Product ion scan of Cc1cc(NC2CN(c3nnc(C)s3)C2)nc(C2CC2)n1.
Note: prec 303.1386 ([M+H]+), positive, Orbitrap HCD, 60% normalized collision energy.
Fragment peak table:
[42.034, 0.24] "C2H4N+"
[68.050, 0.43]
[86.006, 0.29]
[99.001, 0.25] "C3H3N2S+"
[109.076, 0.22]
[133.076, 0.33] "C8H9N2+"
[149.107, 0.21]
[154.044, 0.28] "C6H8N3S+"
[160.088, 0.66] "C9H10N3+"
[176.119, 1.00] "C10H14N3+"
[188.119, 0.24] "C11H14N3+"
